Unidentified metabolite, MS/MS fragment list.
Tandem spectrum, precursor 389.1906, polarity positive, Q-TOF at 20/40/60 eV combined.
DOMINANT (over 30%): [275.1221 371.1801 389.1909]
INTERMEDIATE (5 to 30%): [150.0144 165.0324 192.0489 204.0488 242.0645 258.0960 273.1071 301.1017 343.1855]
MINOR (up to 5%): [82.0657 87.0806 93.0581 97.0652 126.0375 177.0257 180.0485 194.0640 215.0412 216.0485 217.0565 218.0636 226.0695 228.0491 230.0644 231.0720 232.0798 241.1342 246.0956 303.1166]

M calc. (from [M+H]+): 389.1906 - 1.0073 = 388.1833 Da
Of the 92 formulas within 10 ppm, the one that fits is C21H28N2O3S (+3.2 ppm, RDBE 9).
Working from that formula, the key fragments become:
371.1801 C21H27N2O2S+, loss of water (H2O)
301.1017 C16H17N2O2S+, loss of C5H12O
275.1221 C15H19N2OS+, loss of C6H10O2
258.0960 C15H16NOS+, loss of C6H13NO2
242.0645 C14H12NOS+, loss of C7H17NO2
204.0488 C11H10NOS+, loss of C10H19NO2
192.0489 C10H10NOS+, loss of C11H19NO2
Observed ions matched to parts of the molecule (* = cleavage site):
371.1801 *C(C)(CCC)C(=O)N1CCC(c2nc(-c3ccccc3OC)cs2)CC1
301.1017 *C(=O)N1CCC(c2nc(-c3ccccc3OC)cs2)CC1
275.1221 *N1CCC(c2nc(-c3ccccc3OC)cs2)CC1
258.0960 *CCC(CC*)c1nc(-c2ccccc2OC)cs1
What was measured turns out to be CCCC(C)(O)C(=O)N1CCC(c2nc(-c3ccccc3OC)cs2)CC1, i.e. C21H28N2O3S.
